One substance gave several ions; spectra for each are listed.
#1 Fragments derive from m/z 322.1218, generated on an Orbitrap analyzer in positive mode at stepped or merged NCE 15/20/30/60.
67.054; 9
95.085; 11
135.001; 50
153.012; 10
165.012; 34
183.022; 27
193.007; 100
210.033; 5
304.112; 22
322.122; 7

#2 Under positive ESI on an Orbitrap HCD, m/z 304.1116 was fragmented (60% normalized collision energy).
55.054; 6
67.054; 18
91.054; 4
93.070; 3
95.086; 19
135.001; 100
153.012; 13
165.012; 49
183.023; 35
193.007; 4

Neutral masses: 321.1145 from 322.1218 as [M+H]+; 321.1149 from 304.1116 as [M+H-H2O]+.
1. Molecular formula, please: C15H19N3O3S
2. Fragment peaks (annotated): from the [M+H]+ precursor, 304.112 C15H18N3O2S+, 193.007 C8H5N2O2S+, 165.012 C7H5N2OS+, 135.001 C6H3N2S+, 95.085 C7H11+
3. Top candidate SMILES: O=C(Cn1cnc2sccc2c1=O)NCC1(O)CCCCC1
